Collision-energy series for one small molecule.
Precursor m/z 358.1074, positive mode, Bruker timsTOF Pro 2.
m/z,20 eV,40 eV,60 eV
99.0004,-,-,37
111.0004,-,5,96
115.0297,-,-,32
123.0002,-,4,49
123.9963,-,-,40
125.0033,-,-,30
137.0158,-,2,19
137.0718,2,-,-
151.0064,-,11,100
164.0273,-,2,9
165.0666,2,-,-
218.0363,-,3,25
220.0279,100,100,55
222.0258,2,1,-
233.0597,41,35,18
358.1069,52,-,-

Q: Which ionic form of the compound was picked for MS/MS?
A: [M+H]+
Q: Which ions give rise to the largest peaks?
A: 220.0279 C10H7ClN3O+; 115.0297 C7H3N2+; 111.0004 C6H4Cl+
Q: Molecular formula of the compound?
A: C17H16ClN5O2
Q: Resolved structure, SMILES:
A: COc1cccnc1N(C)C(=O)c1nn(-c2cccc(Cl)c2)nc1C
